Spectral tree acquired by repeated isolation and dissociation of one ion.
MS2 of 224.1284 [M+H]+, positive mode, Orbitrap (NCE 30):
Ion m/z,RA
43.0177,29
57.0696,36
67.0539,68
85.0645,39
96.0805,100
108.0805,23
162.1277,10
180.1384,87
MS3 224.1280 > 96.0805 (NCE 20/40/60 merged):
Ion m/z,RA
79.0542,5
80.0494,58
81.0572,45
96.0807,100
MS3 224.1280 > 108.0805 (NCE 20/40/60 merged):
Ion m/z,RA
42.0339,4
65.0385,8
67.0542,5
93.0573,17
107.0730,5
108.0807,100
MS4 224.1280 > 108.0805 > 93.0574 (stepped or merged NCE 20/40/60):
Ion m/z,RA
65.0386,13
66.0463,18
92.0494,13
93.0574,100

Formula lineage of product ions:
C12H18NO3+ -(C6H8O3)-> C6H10N+
C12H18NO3+ -(C5H8O3)-> C7H10N+ -(CH3)-> C6H7N+
Formula: C12H17NO3
Smiles: Cc1c(C(=O)O)cc(C)n1C1CCCOC1
